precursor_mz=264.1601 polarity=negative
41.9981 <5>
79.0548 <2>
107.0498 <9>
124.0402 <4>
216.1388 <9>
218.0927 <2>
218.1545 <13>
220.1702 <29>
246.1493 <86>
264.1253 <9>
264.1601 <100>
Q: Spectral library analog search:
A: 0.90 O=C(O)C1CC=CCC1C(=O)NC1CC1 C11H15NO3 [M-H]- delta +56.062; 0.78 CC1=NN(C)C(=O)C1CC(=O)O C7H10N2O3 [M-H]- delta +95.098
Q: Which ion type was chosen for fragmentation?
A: [M-H]-
Q: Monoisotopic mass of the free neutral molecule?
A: 265.1678
Q: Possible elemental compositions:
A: C13H25F2NS (-0.8 ppm), C15H23NO3 (-1.6 ppm), C10H24ClN5O (+1.7 ppm), C8H23N7OS (-4.2 ppm), C8H20FN7O2 (+4.2 ppm); 6 CHNOPSFCl formulas within 5 ppm
Q: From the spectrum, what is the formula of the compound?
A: C15H23NO3
Q: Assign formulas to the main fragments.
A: 246.1493 C15H20NO2-; 220.1702 C14H22NO-; 218.1545 C14H20NO-; 216.1388 C14H18NO-; 107.0498 C7H7O-
Q: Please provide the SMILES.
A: C1CC(C)CCC1NC(=O)C1CC=CCC1C(=O)O
Q: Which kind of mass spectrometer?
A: Orbitrap ID-X
Q: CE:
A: stepped or merged NCE 20/30/60
